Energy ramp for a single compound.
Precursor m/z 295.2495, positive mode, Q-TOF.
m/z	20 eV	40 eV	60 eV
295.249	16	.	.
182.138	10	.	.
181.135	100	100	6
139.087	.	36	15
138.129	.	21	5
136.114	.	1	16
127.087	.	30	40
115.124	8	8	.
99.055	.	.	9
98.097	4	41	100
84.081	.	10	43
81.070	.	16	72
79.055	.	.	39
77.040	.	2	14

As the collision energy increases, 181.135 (C10H17N2O+) gives way to 98.097 (C6H12N+) as the dominant ion.
1. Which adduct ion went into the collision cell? [M+H]+
2. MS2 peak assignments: 181.135 C10H17N2O+, 139.087 C7H11N2O+, 138.129 C9H16N+, 136.114 C9H14N+, 127.087 C6H11N2O+, 98.097 C6H12N+, 84.081 C5H10N+, 81.070 C6H9+
3. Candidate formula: C16H30N4O
4. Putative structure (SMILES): NC1CCCCC1NC(=O)NC1CCN(CC2CC2)CC1
